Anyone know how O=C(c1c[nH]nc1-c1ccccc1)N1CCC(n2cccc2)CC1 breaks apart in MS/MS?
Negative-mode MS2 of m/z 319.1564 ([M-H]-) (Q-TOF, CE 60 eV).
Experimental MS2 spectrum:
- ABUNDANT, 30-100%: 92.0509 [C6H6N-] / 114.0477
- LESS ABUNDANT, 5-30%: 142.0532 [C9H6N2-] / 143.0623 [C9H7N2-] / 147.0941 [C9H11N2-] / 149.1092 [C9H13N2-] / 169.0409 [C10H5N2O-] / 198.0662 [C11H8N3O-]
- LOW ABUNDANCE, 0-5%: 65.9993 / 66.0359 [C4H4N-] / 168.0566 [C10H6N3-]
